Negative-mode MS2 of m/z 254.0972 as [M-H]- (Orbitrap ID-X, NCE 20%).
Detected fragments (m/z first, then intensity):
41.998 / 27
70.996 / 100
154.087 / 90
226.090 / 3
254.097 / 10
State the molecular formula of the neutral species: C11H17N3O2S
Do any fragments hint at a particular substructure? 41.998 = cyanate
Present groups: amide, alcohol
Assigned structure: Cc1nnsc1C(=O)NCC1(O)CCCCC1
